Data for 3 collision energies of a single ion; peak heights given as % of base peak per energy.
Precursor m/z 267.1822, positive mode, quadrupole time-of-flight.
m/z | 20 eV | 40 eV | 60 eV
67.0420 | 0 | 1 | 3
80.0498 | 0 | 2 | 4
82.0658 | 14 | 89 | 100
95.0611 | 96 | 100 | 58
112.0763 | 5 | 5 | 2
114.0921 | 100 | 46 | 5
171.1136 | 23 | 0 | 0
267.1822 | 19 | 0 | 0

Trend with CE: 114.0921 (C6H12NO+) dominant early, 82.0658 (C5H8N+) dominant late.
ADDUCT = [M+H]+
FRAGMENTS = 171.1136 C8H15N2O2+, 114.0921 C6H12NO+, 95.0611 C5H7N2+, 82.0658 C5H8N+
FORMULA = C13H22N4O2
SMILES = COC1CC(C(=O)N(C)Cc2cnn(C)c2)N(C)C1
